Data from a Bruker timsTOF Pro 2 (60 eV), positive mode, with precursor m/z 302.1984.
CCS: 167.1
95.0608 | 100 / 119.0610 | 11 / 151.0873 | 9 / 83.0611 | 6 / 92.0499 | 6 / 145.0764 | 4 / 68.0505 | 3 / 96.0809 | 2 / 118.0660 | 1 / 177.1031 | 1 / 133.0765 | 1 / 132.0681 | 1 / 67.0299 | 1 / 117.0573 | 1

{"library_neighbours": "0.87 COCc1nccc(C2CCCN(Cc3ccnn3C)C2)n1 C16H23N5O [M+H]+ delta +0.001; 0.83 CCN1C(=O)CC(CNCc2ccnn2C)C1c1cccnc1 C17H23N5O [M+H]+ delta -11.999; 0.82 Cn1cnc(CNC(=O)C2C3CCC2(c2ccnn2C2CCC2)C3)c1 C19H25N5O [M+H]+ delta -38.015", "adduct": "[M+H]+", "formula": "C16H23N5O", "fragments": "151.0873 C8H11N2O+; 145.0764 C9H9N2+; 119.0610 C7H7N2+; 95.0608 C5H7N2+; 83.0611 C4H7N2+", "rdbe": "8", "groups": "methoxy, tertiary amine, piperidine, imidazole, pyrimidine", "smiles": "COCc1nccc(C2CCCN(Cc3cncn3C)C2)n1", "name": "2-(methoxymethyl)-4-{1-[(1-methyl-1H-imidazol-5-yl)methyl]piperidin-3-yl}pyrimidine"}
